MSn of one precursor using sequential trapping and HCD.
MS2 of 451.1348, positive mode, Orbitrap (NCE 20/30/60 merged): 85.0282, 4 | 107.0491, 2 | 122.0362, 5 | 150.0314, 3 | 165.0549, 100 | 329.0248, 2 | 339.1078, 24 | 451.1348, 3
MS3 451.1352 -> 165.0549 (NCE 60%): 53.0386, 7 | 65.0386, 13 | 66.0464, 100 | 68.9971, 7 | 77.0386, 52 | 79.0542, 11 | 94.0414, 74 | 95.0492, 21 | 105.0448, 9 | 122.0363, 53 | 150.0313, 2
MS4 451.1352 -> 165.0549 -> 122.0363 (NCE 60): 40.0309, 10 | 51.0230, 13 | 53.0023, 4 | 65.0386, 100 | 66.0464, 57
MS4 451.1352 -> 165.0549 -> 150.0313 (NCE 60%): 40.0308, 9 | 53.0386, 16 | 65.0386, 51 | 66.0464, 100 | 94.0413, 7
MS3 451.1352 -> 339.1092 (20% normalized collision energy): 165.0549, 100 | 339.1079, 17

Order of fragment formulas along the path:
C20H23N2O10+ -(C11H14N2O7)-> C9H9O3+ -(C2H3O)-> C7H6O2+
C20H23N2O10+ -(C11H14N2O7)-> C9H9O3+ -(CH3)-> C8H6O3+
C20H23N2O10+ -(C4H4N2O2)-> C16H19O8+
What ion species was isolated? [M+H]+. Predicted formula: C20H22N2O10. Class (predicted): Nucleosides, nucleotides, and analogues / Pyrimidine nucleosides. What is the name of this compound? kipukasin B. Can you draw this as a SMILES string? COc1cc(O)cc(C)c1C(=O)OC1C(CO)OC(n2ccc(=O)[nH]c2=O)C1OC(C)=O. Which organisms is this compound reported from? Aspergillus versicolor.
